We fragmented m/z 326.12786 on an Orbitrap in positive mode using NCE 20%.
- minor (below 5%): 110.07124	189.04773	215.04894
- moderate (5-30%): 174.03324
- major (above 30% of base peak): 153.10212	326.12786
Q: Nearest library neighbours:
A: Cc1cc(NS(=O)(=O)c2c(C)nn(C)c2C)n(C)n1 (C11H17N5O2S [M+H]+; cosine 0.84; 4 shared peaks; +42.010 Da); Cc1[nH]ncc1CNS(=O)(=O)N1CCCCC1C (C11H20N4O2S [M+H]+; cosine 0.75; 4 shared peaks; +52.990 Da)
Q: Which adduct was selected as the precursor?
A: [M+H]+
Q: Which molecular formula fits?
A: C13H19N5O3S
Q: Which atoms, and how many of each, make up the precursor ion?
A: C13H20N5O3S+
Q: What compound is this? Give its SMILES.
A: CCn1nccc1NS(=O)(=O)c1cnn2c1OCC(C)(C)C2
